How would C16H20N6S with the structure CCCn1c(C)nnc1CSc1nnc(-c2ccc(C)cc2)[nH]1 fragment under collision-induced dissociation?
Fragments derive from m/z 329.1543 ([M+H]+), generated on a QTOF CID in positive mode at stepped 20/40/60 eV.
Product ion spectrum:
- abundant, 30-100%: 329.155 [C16H21N6S+]
- less abundant, 5-30%: 96.056 [C4H6N3+]	111.080 [C5H9N3+]	118.066	124.088 [C6H10N3+]	128.028 [C4H6N3S+]	138.103 [C7H12N3+]	160.088 [C9H10N3+]	170.076 [C7H12N3S+]	192.060 [C9H10N3S+]
- low abundance, 0-5%: 84.056 [C3H6N3+]	97.064 [C4H7N3+]	98.072 [C4H8N3+]	133.076	287.108 [C13H15N6S+]
